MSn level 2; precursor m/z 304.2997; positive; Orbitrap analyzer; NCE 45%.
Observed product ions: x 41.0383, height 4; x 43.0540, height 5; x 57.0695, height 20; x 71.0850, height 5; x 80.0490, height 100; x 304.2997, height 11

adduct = [M]+
precursor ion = C21H38N+
formula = C21H38N+
groups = pyridine, long alkyl chain
smiles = CCCCCCCCCCCCCCCC[n+]1ccccc1
name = Cetylpyridinium
